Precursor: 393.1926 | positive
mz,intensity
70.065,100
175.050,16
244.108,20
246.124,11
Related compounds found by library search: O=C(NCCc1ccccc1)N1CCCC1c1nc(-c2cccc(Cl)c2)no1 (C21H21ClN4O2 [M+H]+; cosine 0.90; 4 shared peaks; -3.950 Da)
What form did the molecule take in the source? [M+H]+
Formula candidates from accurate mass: C11H29FN6O6S (0.0 ppm), C22H24N4O3 (+1.2 ppm), C11H27ClF2N8O3 (-2.4 ppm), C12H31ClFN6O3P (-3.7 ppm), C17H33ClN4S2 (+4.6 ppm); 47 CHNOPSFCl formulas within 5 ppm
Which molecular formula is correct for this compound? C22H24N4O3
Fragment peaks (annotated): 244.108 C13H14N3O2+, 175.050 C9H7N2O2+, 70.065 C4H8N+
Rings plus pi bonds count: 13
Anyone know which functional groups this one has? methoxy, urea, benzene ring, pyrrolidine
Which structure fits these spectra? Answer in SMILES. COc1cccc(-c2noc(C3CCCN3C(=O)Nc3cc(C)cc(C)c3)n2)c1
Instrument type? Orbitrap ID-X
Collision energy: NCE 20%
